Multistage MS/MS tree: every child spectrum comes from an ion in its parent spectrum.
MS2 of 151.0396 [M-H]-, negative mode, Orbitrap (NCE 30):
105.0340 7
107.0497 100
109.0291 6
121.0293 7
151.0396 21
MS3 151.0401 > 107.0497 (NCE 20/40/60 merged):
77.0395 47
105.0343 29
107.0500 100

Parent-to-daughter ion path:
C8H7O3- -(CO2)-> C7H7O-
- Formula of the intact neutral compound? C8H8O3
- Report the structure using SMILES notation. O=C(O)c1ccccc1CO
- What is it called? 2-(HYDROXYMETHYL)BENZOIC ACID
